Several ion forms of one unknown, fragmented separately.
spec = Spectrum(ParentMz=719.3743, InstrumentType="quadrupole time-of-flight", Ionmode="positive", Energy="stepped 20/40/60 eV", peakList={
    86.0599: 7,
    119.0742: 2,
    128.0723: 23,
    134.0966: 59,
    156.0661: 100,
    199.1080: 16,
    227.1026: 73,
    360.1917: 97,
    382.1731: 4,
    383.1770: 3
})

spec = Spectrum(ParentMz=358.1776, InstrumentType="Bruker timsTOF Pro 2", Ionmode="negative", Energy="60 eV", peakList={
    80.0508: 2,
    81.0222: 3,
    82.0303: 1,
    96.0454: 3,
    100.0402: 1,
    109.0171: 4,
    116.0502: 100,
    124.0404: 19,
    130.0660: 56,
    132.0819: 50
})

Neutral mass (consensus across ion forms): 359.1835 from 719.3743 as [2M+H]+; 359.1849 from 358.1776 as [M-H]-
1. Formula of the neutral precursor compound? C19H25N3O4
2. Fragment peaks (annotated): from the [2M+H]+ precursor, 360.1917 C19H26N3O4+; 227.1026 C10H15N2O4+; 156.0661 C7H10NO3+; 134.0966 C9H12N+; 128.0723 C6H10NO2+
3. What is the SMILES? CC(=O)N1CC(O)CC1C(=O)NC(C)C(=O)N1c2ccccc2CC1C
